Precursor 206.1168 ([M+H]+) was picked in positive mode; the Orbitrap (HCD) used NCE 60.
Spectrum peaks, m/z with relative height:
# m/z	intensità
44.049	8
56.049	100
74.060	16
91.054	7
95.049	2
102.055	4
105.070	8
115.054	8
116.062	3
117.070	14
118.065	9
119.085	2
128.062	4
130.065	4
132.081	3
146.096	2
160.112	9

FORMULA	C12H15NO2
SMILES	CC(C(=O)O)N1CCc2ccccc2C1
